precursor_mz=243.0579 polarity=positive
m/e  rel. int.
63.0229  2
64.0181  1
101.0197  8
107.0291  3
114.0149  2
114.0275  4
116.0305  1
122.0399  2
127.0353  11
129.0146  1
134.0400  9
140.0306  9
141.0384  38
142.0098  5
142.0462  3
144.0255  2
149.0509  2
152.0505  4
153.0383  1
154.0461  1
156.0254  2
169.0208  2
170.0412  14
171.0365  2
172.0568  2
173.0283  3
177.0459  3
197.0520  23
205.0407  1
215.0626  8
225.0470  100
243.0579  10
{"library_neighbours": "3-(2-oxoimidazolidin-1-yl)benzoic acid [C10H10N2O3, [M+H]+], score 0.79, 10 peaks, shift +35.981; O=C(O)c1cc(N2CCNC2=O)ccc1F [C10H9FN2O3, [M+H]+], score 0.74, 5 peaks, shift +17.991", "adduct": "[M+H]+", "candidate_formulas": "C10H8F2N2O3 (+1.3 ppm), C15H11ClO (+3.2 ppm), C6H7FN8S (+3.2 ppm), C7H9F3N2O4 (-3.4 ppm), C5H9ClF2N6O (+4.9 ppm); 12 CHNOPSFCl formulas within 5 ppm", "formula": "C10H8F2N2O3", "fragments": "225.0470 C10H7F2N2O2+; 215.0626 C9H9F2N2O2+; 197.0520 C9H7F2N2O+; 170.0412 C8H6F2NO+; 142.0098 C6H2F2NO+; 141.0384 C7H5F2N+; 140.0306 C7H4F2N+; 134.0400 C8H5FN+", "groups": "carboxylic acid, urea, benzene ring, aryl fluoride", "smiles": "O=C(O)c1cc(N2CCNC2=O)c(F)cc1F", "instrument": "Orbitrap ID-X, MSn scans merged into one pseudo-MS2", "collision_energy": "merged NCE 20/30/40/60"}
